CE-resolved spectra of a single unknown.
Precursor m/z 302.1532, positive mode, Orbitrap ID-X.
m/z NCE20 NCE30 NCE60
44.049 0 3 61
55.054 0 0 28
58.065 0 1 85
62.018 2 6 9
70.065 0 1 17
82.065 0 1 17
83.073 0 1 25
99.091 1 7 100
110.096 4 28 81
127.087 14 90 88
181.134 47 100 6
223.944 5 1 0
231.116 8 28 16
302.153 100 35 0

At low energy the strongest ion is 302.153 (C13H24N3O3S+), but at high energy 99.091 (C5H11N2+) outgrows it.
How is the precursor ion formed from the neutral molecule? [M+H]+
Major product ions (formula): 231.116 C10H19N2O2S+; 181.134 C10H17N2O+; 127.087 C6H11N2O+; 110.096 C7H12N+; 99.091 C5H11N2+; 83.073 C5H9N+; 82.065 C5H8N+; 70.065 C4H8N+
Formula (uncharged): C13H23N3O3S
Predicted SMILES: CN1CCC(N2CCC(NS(=O)(=O)C3CC3)CC2)C1=O
Compound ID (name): N-[1-(1-methyl-2-oxopyrrolidin-3-yl)piperidin-4-yl]cyclopropanesulfonamide
